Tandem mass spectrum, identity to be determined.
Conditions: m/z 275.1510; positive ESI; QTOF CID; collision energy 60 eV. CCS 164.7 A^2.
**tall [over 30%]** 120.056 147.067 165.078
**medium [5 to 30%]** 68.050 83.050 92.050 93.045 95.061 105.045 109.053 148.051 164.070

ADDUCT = [M+H]+
NEUTRAL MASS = 274.1430
PRECURSOR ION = C14H19N4O2+
FRAGMENTS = 165.078 C7H9N4O+; 147.067 C7H7N4+; 120.056 C6H6N3+
FORMULA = C14H18N4O2
RDBE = 8
GROUPS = amide, pyridine, pyrazole
SMILES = CCn1c(C)cc2[nH]nc(NC(=O)C3CC3C)c2c1=O
NAME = (1S,2S)-N-{5-ethyl-6-methyl-4-oxo-1H,4H,5H-pyrazolo[4,3-c]pyridin-3-yl}-2-methylcyclopropane-1-carboxamide
